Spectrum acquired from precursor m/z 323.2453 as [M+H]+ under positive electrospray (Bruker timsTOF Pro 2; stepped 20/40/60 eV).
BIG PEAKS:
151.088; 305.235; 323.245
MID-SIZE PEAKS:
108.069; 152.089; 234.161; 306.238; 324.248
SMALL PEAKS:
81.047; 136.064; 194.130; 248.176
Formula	C17H30N4O2
Smiles	CC(C)c1cc(C(=O)N2CCN(CC(C)(C)O)CC2C)n(C)n1
